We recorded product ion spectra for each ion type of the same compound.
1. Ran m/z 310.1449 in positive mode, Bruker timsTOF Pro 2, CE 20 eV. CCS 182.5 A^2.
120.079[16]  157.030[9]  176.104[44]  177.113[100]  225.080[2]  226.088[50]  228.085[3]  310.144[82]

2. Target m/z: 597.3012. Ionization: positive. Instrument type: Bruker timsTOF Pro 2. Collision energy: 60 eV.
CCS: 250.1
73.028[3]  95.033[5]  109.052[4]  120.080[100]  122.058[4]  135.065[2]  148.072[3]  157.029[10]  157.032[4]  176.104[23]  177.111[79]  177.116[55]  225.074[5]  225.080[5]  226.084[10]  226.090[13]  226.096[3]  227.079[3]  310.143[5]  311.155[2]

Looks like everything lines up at 287.1557 from 310.1449 as [M+Na]+, 287.1560 from 597.3012 as [2M+Na]+ neutral.
1. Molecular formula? C14H25NO3S
2. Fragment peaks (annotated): from the [M+Na]+ precursor, 226.088 C9H17NNaO2S+, 177.113 C9H16NNaO+, 176.104 C9H15NNaO+, 157.030 C5H10NaO2S+, 120.079 C6H11NNa+
3. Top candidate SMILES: CC1OCCC1S(=O)C(C)C(=O)NC1CCCCC1
